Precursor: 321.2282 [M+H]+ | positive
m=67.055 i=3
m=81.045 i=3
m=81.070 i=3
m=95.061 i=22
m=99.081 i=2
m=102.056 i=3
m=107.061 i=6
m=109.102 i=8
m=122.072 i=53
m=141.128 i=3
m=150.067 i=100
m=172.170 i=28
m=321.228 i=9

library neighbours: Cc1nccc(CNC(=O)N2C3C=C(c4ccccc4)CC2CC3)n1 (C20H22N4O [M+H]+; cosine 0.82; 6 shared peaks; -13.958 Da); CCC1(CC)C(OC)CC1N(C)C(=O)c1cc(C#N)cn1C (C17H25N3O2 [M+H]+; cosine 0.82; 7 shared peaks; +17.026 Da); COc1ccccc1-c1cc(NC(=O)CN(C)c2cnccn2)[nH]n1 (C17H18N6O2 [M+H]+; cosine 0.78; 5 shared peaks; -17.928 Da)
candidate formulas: C17H28N4O2 (-0.9 ppm), C10H28N10S (-3.1 ppm), C16H32O6 (+3.2 ppm), C15H33N2O3P (-6.1 ppm); 12 CHNOPSFCl formulas within 10 ppm
formula: C17H28N4O2
precursor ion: C17H29N4O2+
groups: methoxy; urea; pyrimidine
smiles: N(C)(C(=O)NCc1ccnc(C)n1)C1CC(OC)C1(CC)CC
instrument: Bruker timsTOF Pro 2
collision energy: stepped 20/40/60 eV
ccs: 181.9
